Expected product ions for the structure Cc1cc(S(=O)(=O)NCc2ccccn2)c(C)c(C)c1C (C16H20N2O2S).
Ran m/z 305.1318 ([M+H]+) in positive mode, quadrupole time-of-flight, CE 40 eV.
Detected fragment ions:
79.054 2
91.054 7
92.050 9
93.070 4
105.070 23
107.061 5
115.055 4
117.070 5
118.078 5
131.086 4
133.102 100
137.017 2
171.023 4
